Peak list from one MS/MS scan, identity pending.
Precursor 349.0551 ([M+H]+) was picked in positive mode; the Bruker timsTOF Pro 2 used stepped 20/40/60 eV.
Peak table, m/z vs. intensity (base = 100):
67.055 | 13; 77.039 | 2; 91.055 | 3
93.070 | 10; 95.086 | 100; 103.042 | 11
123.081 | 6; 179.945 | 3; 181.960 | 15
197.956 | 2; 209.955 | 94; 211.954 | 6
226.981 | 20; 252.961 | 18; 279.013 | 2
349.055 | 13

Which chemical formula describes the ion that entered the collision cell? C16H18BrN2O2+
Can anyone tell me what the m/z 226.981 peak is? C8H8BrN2O+
From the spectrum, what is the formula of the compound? C16H17BrN2O2
Groups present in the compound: amide; benzene ring; aryl bromide
Propose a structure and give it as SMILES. O=C(NCc1nc2cc(Br)ccc2o1)C(C1CC1)C1CC1
